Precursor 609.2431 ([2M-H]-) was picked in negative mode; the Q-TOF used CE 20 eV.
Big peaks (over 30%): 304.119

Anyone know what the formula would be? C16H19NO5
Which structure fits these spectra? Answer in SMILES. O=C(O)CC1CN(C(=O)C2COc3ccccc3C2)CCO1
Common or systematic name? 2-[4-(3,4-dihydro-2H-1-benzopyran-3-carbonyl)morpholin-2-yl]acetic acid
